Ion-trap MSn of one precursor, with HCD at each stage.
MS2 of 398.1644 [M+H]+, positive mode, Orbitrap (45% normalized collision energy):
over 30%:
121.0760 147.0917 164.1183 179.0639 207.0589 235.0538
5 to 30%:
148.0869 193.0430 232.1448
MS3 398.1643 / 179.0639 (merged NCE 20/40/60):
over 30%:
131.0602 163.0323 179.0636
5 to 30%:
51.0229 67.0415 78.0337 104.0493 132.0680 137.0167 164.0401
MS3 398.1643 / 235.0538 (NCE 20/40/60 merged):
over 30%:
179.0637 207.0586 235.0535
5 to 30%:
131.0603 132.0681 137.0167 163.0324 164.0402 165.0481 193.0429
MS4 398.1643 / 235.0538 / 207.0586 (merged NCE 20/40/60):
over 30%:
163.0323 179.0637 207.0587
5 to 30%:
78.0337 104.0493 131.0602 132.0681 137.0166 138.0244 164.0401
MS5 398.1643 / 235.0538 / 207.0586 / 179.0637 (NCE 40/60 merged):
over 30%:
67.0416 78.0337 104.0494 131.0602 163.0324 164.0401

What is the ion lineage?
C20H24N5O2S+, minus C11H13N3O2 gives C9H11N2S+
C20H24N5O2S+, minus C9H13N3 gives C11H11N2O2S+, minus CO gives C10H11N2OS+, minus CO gives C9H11N2S+
Question: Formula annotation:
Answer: C20H23N5O2S
Question: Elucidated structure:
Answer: O=C(CCCN1C(=O)CSc2ncccc21)N1CCN(c2ccccn2)CC1
Question: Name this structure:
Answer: 1-{4-OXO-4-[4-(PYRIDIN-2-YL)PIPERAZIN-1-YL]BUTYL}-1H,2H,3H-PYRIDO[2,3-B][1,4]THIAZIN-2-ONE
